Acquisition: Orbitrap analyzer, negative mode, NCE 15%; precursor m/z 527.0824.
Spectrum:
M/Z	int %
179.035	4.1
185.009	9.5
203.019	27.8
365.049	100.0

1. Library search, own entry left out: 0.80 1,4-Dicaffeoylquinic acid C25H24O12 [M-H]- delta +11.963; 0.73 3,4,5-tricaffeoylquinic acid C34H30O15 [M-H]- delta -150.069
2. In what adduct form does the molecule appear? [M-H]-
3. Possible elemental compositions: C25H20O13 (-1.4 ppm), C27H23ClFO6P (-1.5 ppm), C28H13FN8OS (-3.8 ppm), C24H24ClF3N2O2S2 (-4.4 ppm); 345 CHNOPSFCl formulas within 5 ppm
4. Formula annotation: C25H20O13
5. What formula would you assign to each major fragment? 365.049 C16H13O10-; 203.019 C7H7O7-; 185.009 C7H5O6-; 179.035 C9H7O4-
6. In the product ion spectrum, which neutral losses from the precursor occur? C9H6O3 (a caffeoyl unit) to 365.049
7. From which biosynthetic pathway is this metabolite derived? Shikimates and Phenylpropanoids; Phenylpropanoids (C6-C3); Cinnamic acids and derivatives
8. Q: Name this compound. (2S,3R,4R)-3,4-bis[[(E)-3-(3,4-dihydroxyphenyl)prop-2-enoyl]oxy]-3,4-dihydro-2H-pyran-2,6-dicarboxylic acid
9. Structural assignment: O=C(C=Cc1ccc(O)c(O)c1)OC1C=C(C(=O)O)OC(C(=O)O)C1OC(=O)C=Cc1ccc(O)c(O)c1
